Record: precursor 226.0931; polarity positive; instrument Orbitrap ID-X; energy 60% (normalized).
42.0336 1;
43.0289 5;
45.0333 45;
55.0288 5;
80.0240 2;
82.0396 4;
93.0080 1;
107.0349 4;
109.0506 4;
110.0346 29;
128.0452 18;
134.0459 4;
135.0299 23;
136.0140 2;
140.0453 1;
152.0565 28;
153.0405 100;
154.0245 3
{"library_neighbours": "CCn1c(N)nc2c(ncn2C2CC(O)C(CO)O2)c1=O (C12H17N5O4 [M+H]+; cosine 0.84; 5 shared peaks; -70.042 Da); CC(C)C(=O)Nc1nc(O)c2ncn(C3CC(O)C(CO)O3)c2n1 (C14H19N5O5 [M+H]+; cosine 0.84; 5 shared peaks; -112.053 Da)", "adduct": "[M+H]+", "formula": "C8H11N5O3", "diagnostic_ions": "152.0565 = protonated guanine", "rdbe": "6", "class": "Organoheterocyclic compounds > Imidazopyrimidines > Purines and purine derivatives", "np_class": "Alkaloids; Pseudoalkaloids; pteridine alkaloids", "smiles": "[nH]1c(N)nc(=O)c2ncn(COCCO)c12", "name": "acyclovir", "reported_from": "Epicoccum nigrum"}
